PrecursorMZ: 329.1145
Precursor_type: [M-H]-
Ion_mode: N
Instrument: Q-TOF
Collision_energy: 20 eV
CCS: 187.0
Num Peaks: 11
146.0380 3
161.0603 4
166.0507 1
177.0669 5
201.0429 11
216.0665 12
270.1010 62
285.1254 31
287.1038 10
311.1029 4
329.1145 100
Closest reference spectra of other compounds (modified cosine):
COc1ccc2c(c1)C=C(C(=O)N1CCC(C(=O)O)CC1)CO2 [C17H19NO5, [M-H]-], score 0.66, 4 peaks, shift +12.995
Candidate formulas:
C17H18N2O5 (+0.6 ppm), C10H24ClN4O4P (-1.8 ppm), C20H17F3O (-4.2 ppm); 66 CHNOPSFCl formulas within 10 ppm
Suggest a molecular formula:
C17H18N2O5
Structural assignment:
COc1ccc(-c2nc(C(=O)N3CCCC3C(=O)O)c(C)o2)cc1
